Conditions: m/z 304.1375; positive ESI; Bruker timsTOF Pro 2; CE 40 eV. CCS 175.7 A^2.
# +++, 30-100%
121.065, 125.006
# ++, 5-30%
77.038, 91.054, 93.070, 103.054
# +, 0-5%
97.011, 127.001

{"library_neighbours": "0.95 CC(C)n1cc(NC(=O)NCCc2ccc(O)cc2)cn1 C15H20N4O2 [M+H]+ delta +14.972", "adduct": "[M+H]+", "formula": "C17H21NO2S", "fragments": "125.006 C6H5OS+, 121.065 C8H9O+, 103.054 C8H7+", "smiles": "Cc1ccc(C(=O)NCCc2ccc(OC(C)C)cc2)s1"}
